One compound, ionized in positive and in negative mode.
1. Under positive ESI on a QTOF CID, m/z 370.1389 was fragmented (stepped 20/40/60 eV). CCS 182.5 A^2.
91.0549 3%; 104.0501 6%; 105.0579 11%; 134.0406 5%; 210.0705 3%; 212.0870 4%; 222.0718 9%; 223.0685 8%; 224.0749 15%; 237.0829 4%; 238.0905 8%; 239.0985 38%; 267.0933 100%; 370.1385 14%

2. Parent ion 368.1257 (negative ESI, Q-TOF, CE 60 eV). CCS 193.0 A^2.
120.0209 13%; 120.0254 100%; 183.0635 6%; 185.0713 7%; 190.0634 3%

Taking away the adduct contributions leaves 369.1316 from 370.1389 as [M+H]+, 369.1330 from 368.1257 as [M-H]-.
FORMULA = C20H20FN3OS
FRAGMENTS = from the [M-H]- precursor, 120.0254 C7H3FN-
SMILES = Cc1c(NCc2cc(F)ccc2C#N)cccc1C(=O)N1CCSCC1
